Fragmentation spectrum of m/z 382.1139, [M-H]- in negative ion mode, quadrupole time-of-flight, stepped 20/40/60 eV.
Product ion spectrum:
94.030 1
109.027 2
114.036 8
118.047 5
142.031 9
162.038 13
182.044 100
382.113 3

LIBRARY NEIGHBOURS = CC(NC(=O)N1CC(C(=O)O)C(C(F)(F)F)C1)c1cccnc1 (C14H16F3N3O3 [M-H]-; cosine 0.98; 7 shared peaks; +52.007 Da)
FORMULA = C16H16F3N5O3
FRAGMENTS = 182.044 C6H7F3NO2-; 162.038 C6H6F2NO2-; 142.031 C6H5FNO2-
SMILES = c1nc(CNC(=O)N2CC(C(=O)O)C(C(F)(F)F)C2)n(-c2ccccc2)n1
